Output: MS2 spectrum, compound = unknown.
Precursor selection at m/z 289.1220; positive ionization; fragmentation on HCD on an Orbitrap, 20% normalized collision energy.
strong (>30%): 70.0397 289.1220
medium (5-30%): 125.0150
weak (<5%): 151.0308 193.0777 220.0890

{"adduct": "[M+H]+", "formula": "C15H17ClN4", "name": "Myclobutanil", "smiles": "CCCCC(C#N)(Cn1cncn1)c1ccc(Cl)cc1"}
